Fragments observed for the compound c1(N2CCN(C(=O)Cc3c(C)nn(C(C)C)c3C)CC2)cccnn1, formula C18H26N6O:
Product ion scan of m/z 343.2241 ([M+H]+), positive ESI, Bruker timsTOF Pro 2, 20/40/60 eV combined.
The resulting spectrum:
343.225 / 100 [C18H27N6O+] | 109.077 / 67 [C6H9N2+] | 165.114 / 46 [C8H13N4+] | 151.124 / 30 [C9H15N2+] | 122.072 / 18 [C6H8N3+] | 301.178 / 7 [C15H21N6O+] | 148.087 / 6 [C8H10N3+] | 179.119 / 3 [C10H15N2O+]
